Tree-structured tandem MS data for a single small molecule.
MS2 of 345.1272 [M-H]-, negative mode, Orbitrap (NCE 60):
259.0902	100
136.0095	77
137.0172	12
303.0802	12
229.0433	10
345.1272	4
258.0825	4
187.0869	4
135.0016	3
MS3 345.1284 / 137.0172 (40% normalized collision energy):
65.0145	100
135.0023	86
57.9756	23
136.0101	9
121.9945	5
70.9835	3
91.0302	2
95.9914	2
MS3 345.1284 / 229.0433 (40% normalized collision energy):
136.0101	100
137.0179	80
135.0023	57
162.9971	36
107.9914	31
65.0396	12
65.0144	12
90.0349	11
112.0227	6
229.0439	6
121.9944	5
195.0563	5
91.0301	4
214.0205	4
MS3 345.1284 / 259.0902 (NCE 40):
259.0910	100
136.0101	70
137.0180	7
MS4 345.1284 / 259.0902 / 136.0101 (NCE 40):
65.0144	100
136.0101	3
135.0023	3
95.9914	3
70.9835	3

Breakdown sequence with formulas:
C18H21N2O3S-, minus C12H16O3 gives C6H5N2S-
C18H21N2O3S-, minus C6H12O2 gives C12H9N2OS-
C18H21N2O3S-, minus C4H6O2 gives C14H15N2OS-, minus C8H11O gives C6H4N2S-
Molecular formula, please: C18H22N2O3S. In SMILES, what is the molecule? Cc1c(C(=O)OC(C)C)sc(NC(=O)C2CC3CCC2C3)c1C#N. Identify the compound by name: isopropyl 5-[(bicyclo[2.2.1]hept-2-ylcarbonyl)amino]-4-cyano-3-methyl-2-thiophenecarboxylate.
